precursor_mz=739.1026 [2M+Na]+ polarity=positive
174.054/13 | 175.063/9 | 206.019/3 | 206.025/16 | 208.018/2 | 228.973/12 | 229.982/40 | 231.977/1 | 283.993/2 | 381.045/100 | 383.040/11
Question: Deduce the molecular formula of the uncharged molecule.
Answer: C16H14N4O2S2
Question: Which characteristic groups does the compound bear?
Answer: amide; thioether; benzene ring; furan; thiazole
Question: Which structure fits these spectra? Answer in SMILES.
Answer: CC(Sc1nnc2sc3ccccc3n12)C(=O)NCc1ccco1
Question: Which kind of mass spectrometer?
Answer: Bruker timsTOF Pro 2
Question: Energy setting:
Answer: 60 eV
Question: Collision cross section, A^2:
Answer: 256.9
